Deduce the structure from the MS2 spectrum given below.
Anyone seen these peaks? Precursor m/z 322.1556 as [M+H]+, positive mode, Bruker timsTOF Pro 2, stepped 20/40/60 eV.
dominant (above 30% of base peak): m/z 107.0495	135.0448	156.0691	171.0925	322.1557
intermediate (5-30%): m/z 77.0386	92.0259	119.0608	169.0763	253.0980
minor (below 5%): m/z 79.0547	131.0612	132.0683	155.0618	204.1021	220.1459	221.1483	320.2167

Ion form [M+H]+; neutral M computed as 322.1556 - 1.0073 = 321.1483.
10 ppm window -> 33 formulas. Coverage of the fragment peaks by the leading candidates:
C10H21FN7O2P +1.5 ppm, 97%
C16H20FN3O3 -1.7 ppm, 96%
C19H19N3O2 +1.9 ppm, 98%
C9H17F2N9O2 +3.1 ppm, 98%
C16H23N3O2S -8.6 ppm, 96%
Fragment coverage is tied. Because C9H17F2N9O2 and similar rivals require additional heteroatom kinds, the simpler C19H19N3O2 is chosen (+1.9 ppm; RDBE 12).
Identify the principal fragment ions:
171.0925 C11H11N2+, loss of C8H9NO2
169.0763 C11H9N2+, loss of C8H11NO2
156.0691 C10H8N2+, loss of C9H12NO2
135.0448 C8H7O2+, loss of C11H13N3; methylenedioxybenzyl or methoxybenzoyl
119.0608 C7H7N2+, loss of C12H13NO2
107.0495 C7H7O+, loss of C12H13N3O
77.0386 C6H5+, loss of C13H15N3O2; phenyl
Substructures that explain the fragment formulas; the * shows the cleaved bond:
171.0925 *CCCC(*)c1nc2ccccc2[nH]1
169.0763 *CCCC(*)c1nc2ccccc2[nH]1
156.0691 *CCC(*)c1nc2ccccc2[nH]1
135.0448 *C(=O)c1cccc(OC)c1
Verdict: c1(OC)cccc(C(=O)N2CCCC2c2nc3ccccc3[nH]2)c1 (formula C19H19N3O2).
